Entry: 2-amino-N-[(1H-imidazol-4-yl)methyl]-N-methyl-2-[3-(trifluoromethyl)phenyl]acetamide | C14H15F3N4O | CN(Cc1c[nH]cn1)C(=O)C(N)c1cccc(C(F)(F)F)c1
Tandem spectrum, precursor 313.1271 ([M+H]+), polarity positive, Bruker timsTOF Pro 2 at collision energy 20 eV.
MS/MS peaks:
81.046:202 112.088:680[C5H10N3+] 174.054:369[C8H7F3N+] 188.069:172[C9H9F3N+] 216.065:159[C10H9F3NO+] 225.065:146[C11H8F3N2+] 233.091:999[C10H12F3N2O+] 253.059:94 296.102:547[C14H13F3N3O+] 313.128:273[C14H16F3N4O+]
